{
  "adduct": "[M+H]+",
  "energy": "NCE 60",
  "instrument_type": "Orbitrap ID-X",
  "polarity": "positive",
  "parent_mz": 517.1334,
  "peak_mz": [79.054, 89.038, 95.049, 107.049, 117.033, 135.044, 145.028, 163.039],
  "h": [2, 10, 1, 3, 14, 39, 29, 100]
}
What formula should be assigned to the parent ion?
C25H25O12+
Neutral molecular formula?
C25H24O12
Natural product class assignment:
Shikimates and Phenylpropanoids / Phenylpropanoids (C6-C3)
What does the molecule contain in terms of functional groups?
carboxylic acid, ester, phenol, alcohol, benzene ring
Resolved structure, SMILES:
O=C(C=Cc1ccc(O)c(O)c1)OC1C(O)CC(OC(=O)C=Cc2ccc(O)c(O)c2)(C(=O)O)CC1O
Any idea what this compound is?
1,4-Dicaffeoylquinic acid
Found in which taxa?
Echinacea angustifolia, Echinacea purpurea, among others
